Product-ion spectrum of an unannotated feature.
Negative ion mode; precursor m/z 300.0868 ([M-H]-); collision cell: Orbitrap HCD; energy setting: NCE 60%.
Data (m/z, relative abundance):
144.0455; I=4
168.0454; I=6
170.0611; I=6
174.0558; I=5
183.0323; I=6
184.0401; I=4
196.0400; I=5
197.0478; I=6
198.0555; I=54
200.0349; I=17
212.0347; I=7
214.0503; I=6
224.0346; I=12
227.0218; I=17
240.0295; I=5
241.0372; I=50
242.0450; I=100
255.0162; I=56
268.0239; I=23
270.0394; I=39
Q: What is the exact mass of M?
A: 301.0950
Q: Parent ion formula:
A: C16H14NO5-
Q: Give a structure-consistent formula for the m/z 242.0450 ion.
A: C13H8NO4-
Q: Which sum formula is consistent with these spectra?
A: C16H15NO5
Q: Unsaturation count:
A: 10
Q: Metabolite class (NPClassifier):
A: Alkaloids; Anthranilic acid alkaloids; Acridone alkaloids
Q: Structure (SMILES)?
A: COc1cc2c(c(O)c1OC)c(=O)c1cccc(O)c1n2C
Q: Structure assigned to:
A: 1,5-dihydroxy-2,3-dimethoxy-10-methyl-9-acridone
Q: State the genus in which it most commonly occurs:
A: Glycosmis
